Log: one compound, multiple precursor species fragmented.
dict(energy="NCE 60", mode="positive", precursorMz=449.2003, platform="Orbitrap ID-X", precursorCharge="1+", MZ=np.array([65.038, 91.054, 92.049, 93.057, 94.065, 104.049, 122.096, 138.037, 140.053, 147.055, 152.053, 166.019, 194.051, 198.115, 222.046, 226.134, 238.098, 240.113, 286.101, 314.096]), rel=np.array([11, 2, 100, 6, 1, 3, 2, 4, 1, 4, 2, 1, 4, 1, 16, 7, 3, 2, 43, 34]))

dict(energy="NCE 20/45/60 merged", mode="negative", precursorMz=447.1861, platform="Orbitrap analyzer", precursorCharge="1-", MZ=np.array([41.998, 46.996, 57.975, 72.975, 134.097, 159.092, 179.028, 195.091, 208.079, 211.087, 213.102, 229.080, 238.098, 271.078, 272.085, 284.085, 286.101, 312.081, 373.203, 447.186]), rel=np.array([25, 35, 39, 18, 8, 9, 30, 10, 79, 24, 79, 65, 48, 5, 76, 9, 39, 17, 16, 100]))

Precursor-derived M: 448.1930 from 449.2003 as [M+H]+; 448.1934 from 447.1861 as [M-H]-.
formula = C25H28N4O2S
fragments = from the [M+H]+ precursor, 314.096 C16H16N3O2S+, 286.101 C15H16N3OS+, 222.046 C10H10N2O2S+, 93.057 C6H7N+, 92.049 C6H6N+
smiles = C1CCCc2c1c(SCC(=O)Nc1c(C)cc(C)cc1C)nc(=O)n2Cc1ccncc1
